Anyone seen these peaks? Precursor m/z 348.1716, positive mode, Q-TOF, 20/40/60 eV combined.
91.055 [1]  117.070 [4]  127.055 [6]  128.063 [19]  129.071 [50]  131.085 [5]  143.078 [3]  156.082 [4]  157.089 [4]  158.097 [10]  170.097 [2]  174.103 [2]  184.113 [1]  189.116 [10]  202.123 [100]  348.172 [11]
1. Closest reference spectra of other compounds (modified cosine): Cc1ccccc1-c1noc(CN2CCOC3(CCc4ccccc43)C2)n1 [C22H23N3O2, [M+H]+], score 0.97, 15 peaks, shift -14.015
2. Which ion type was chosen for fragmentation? [M+H]+
3. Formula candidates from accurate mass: C21H21N3O2 (+2.7 ppm), C14H18FN9O (+7.2 ppm), C9H27FN7O2PS (-7.3 ppm); 51 CHNOPSFCl formulas within 10 ppm
4. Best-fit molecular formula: C21H21N3O2
5. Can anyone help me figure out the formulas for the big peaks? 202.123 C13H16NO+, 129.071 C10H9+, 128.063 C10H8+
6. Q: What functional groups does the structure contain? tertiary amine, benzene ring, morpholine
7. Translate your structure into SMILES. c1ccc(-c2noc(CN3CCOC4(CCc5ccccc54)C3)n2)cc1
8. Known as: 4'-[(3-phenyl-1,2,4-oxadiazol-5-yl)methyl]-2,3-dihydrospiro[indene-1,2'-morpholine]
